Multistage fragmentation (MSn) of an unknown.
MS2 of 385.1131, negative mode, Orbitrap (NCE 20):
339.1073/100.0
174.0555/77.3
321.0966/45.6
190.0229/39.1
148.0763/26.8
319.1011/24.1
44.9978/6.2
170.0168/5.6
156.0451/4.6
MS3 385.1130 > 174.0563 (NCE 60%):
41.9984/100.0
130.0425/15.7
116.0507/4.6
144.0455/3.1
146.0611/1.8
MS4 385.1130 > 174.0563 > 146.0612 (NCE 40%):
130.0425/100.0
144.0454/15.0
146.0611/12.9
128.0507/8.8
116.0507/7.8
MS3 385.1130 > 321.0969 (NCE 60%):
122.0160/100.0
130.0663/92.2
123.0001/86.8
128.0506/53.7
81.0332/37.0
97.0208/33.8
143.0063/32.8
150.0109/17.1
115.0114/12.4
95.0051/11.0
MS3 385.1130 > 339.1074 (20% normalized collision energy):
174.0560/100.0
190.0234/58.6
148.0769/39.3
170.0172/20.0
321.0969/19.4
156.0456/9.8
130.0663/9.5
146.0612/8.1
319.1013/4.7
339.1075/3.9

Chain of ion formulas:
C16H16F3N4O4- -(C6H8F3N3O2)-> C10H8NO2- -(CO)-> C9H8NO-
C16H16F3N4O4- -(CH4O3)-> C15H12F3N4O-
C16H16F3N4O4- -(CH2O2)-> C15H14F3N4O2-
Adduct: [M+HCOO]-
Formula: C15H15F3N4O2
Smiles: O=C(Nc1cnn(CC(F)(F)F)c1)NC1c2ccccc2CC1O
